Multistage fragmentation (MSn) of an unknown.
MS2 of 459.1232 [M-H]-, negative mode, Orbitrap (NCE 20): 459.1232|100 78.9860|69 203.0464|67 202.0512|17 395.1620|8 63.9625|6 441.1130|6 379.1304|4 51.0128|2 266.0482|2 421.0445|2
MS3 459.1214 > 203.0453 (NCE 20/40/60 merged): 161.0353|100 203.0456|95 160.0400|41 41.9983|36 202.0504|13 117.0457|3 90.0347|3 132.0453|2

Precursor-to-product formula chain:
C22H23N2O7S- -(C12H16O4S)-> C10H7N2O3-
Molecular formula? C22H24N2O7S. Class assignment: Isoindolines. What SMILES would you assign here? CCOc1cc(C(CS(C)(=O)=O)N2C(=O)c3cccc(NC(C)=O)c3C2=O)ccc1OC. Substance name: Apremilast.
